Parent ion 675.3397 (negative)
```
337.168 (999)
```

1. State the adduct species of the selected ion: [2M-H]-
2. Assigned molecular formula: C19H22N4O2
3. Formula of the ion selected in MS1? C38H43N8O4-
4. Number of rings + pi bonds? 11
5. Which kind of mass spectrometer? Bruker timsTOF Pro 2
6. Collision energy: 20 eV
7. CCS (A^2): 242.6
